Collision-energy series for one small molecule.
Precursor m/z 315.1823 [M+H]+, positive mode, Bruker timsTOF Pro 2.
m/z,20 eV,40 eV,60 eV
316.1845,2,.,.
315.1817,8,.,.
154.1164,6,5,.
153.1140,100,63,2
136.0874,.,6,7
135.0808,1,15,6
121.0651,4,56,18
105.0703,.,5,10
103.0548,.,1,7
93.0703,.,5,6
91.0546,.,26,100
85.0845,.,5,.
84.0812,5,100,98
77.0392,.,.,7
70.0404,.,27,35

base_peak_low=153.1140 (C7H13N4+); base_peak_high=91.0546 (C7H7+)
Major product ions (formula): 153.1140 C7H13N4+, 135.0808 C9H11O+, 121.0651 C8H9O+, 105.0703 C8H9+, 91.0546 C7H7+, 84.0812 C5H10N+, 70.0404 C2H4N3+. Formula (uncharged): C17H22N4O2. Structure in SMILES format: COc1ccccc1CCC(=O)N1CCCCC1c1nc[nH]n1. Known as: 3-(2-methoxyphenyl)-1-[2-(1H-1,2,4-triazol-3-yl)piperidin-1-yl]propan-1-one.
